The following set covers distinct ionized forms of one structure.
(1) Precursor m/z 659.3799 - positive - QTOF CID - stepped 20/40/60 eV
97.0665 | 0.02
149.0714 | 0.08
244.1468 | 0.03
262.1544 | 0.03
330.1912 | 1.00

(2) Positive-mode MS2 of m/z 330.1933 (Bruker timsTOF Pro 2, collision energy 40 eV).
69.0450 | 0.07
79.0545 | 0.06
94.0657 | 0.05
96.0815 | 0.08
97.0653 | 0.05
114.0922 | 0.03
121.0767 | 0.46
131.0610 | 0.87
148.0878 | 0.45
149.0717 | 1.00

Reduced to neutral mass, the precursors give 329.1863 from 659.3799 as [2M+H]+; 329.1860 from 330.1933 as [M+H]+.
Formula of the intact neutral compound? C17H23N5O2. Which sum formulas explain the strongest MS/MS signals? from the [2M+H]+ precursor, 330.1912 C17H24N5O2+, 149.0714 C8H9N2O+. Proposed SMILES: n1(CC2CC(O)C(NC(=O)c3ncccc3NCC)C2)ccnc1.
